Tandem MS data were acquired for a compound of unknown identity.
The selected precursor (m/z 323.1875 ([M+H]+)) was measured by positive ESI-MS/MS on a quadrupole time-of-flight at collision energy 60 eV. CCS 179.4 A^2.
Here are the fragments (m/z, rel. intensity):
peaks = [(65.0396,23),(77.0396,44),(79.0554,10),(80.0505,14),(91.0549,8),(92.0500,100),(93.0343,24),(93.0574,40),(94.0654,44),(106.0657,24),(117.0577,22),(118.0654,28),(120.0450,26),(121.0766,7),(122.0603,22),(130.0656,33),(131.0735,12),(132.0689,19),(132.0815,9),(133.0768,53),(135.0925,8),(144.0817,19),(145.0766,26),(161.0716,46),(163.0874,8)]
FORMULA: C19H22N4O
SMILES: n1cc(C(=O)N2CCC(Cc3ccncc3)C2)c(C2CC2)nc1C
